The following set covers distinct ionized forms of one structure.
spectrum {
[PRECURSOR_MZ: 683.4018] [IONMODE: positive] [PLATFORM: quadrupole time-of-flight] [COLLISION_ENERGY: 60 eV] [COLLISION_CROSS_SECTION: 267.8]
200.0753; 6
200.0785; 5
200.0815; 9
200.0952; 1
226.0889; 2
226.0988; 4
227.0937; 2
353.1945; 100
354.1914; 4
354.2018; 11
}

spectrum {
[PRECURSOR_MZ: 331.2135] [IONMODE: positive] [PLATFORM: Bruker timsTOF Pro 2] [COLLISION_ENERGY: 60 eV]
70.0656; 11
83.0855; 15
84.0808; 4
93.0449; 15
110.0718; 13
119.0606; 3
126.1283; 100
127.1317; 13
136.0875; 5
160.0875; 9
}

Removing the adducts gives 330.2063 from 683.4018 as [2M+Na]+; 330.2062 from 331.2135 as [M+H]+.
1. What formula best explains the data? C18H26N4O2
2. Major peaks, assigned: from the [2M+Na]+ precursor, 353.1945 C18H26N4NaO2+; 226.0988 C13H12N3O+; 200.0815 C11H10N3O+
3. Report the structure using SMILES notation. CC1CCC(C)N1C(C)C(=O)Nc1ccc(NC(=O)C2CC2)nc1
